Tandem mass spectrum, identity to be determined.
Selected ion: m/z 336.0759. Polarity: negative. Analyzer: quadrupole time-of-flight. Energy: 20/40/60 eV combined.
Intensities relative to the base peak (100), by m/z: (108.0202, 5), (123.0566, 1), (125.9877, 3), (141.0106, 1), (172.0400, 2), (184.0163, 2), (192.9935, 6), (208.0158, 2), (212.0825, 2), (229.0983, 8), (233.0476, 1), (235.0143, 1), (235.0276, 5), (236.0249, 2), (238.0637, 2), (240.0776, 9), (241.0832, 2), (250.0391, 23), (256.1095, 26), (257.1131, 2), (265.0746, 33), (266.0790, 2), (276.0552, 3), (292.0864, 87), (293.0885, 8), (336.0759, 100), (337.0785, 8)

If [M-H]- is correct, the neutral compound is 336.0759 + 1.0073 = 337.0832 Da.
Elemental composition C15H16ClN3O4 (+0.7 ppm, RDBE 9), picked from 82 formulas within 10 ppm.
Taking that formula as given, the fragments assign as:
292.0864 C14H15ClN3O2-, loss of carbon dioxide (CO2)
256.1095 C14H14N3O2-, loss of CHClO2
250.0391 C11H9ClN3O2-, loss of C4H6O2
240.0776 C13H10N3O2-, loss of C2H5ClO2
235.0276 C11H8ClN2O2-, loss of C4H7NO2
108.0202 C4H2N3O-, loss of C11H13ClO3
Bond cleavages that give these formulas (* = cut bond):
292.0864 *C(C)(C)n1cc(NC(=O)c2ccc(Cl)c(OC)c2)cn1
256.1095 *c1ccc(C(=O)Nc2cnn(C(*)(C)C)c2)cc1OC
250.0391 *n1cc(NC(=O)c2ccc(Cl)c(OC)c2)cn1
108.0202 *C(=O)Nc1cnn(*)c1
The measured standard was 2-[4-(4-chloro-3-methoxybenzamido)-1H-pyrazol-1-yl]-2-methylpropanoic acid (C15H16ClN3O4), SMILES c1(NC(=O)c2ccc(Cl)c(OC)c2)cnn(C(C)(C)C(=O)O)c1.
